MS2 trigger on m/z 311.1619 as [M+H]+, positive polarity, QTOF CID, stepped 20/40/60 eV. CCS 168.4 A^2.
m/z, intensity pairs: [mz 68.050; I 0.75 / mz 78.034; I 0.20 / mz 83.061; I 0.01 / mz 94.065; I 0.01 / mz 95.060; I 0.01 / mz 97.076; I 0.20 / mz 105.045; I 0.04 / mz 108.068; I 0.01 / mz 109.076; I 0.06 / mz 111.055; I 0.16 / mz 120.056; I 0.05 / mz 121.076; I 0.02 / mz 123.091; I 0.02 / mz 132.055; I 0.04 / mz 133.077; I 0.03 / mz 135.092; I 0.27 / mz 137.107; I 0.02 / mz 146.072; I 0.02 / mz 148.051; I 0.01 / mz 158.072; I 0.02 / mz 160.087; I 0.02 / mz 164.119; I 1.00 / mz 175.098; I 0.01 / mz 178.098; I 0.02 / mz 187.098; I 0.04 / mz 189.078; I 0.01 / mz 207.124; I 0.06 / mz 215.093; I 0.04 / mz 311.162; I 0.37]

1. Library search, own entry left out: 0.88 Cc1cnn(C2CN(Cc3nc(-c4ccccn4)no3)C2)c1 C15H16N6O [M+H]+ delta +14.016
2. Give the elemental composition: C16H18N6O
3. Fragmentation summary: 164.119 C9H14N3+, 135.092 C8H11N2+, 97.076 C5H9N2+, 78.034 C5H4N+, 68.050 C4H6N+
4. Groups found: tertiary amine, pyridine, pyrazole
5. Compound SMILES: n1(C2CN(Cc3nc(-c4ccccn4)no3)C2)nc(C)cc1C
6. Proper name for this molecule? 2-(5-{[3-(3,5-dimethyl-1H-pyrazol-1-yl)azetidin-1-yl]methyl}-1,2,4-oxadiazol-3-yl)pyridine
